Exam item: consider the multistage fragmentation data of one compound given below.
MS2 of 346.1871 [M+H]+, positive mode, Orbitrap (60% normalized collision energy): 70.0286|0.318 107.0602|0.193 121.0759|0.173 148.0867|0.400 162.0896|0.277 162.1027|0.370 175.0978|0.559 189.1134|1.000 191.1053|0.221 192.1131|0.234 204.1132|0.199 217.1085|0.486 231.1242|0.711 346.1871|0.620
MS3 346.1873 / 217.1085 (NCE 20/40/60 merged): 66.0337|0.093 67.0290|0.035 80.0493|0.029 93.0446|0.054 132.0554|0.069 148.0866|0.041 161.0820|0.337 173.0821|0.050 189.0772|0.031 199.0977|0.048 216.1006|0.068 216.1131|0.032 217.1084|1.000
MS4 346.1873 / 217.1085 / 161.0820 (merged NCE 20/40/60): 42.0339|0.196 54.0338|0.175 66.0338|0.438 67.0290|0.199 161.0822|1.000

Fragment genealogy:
C17H24N5O3+, minus C6H11NO2 gives C11H13N4O+, minus C3H4O gives C8H9N4+
Formula	C17H23N5O3
Smiles	c1(C)cc2nc(C)cc(N3CCOC(C(=O)N4CCOCC4)C3)n2n1
